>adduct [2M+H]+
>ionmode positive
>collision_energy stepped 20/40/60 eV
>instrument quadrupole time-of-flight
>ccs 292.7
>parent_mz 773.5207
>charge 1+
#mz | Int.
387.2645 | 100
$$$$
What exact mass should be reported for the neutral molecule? 386.2569. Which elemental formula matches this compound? C23H34N2O3. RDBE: 8.
